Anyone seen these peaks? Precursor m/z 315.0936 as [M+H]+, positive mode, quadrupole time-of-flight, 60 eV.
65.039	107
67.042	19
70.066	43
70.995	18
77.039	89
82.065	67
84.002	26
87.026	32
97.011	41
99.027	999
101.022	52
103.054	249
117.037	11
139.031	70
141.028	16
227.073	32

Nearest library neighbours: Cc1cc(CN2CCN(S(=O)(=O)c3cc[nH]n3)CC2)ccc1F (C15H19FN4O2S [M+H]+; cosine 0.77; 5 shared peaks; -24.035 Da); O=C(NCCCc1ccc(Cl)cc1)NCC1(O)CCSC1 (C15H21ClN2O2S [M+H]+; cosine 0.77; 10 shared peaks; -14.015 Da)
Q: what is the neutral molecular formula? C14H19ClN2O2S
Assign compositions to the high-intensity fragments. 139.031 C8H8Cl+, 103.054 C8H7+, 99.027 C5H7S+, 77.039 C6H5+, 65.039 C5H5+
Report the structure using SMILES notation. OC1(CNC(=O)NCCc2ccccc2Cl)CCSC1
